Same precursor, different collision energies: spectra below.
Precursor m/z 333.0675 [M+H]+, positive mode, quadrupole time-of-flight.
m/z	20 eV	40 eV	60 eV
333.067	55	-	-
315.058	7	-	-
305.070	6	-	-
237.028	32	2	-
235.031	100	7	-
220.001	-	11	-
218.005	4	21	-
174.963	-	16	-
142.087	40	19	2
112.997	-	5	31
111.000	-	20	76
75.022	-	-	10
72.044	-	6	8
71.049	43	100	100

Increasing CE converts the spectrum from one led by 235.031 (C8H12ClN2O2S+) to one led by 71.049 (C4H7O+).
Fragments	235.031 C8H12ClN2O2S+; 218.005 C8H9ClNO2S+; 174.963 C6H4ClO2S+; 142.087 C7H12NO2+; 111.000 C6H4Cl+; 75.022 C6H3+; 71.049 C4H7O+
Formula	C13H17ClN2O4S
Smiles	C1CCC(C(=O)NCCNS(=O)(=O)c2cccc(Cl)c2)O1
